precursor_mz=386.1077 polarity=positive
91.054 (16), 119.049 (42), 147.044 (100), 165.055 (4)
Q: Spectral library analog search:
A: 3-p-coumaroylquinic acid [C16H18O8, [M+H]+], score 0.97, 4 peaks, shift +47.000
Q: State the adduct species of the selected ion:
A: [M+NH4]+
Q: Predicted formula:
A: C16H16O10
Q: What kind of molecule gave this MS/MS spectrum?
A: Cinnamic acids and derivatives / Hydroxycinnamic acids and derivatives
Q: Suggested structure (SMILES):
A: c1cc(O)ccc1C=CC(=O)OC(C(=O)O)C(O)(CC(=O)O)C(=O)OC
Q: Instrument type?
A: Orbitrap ID-X
Q: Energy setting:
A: stepped or merged NCE 15/20/60
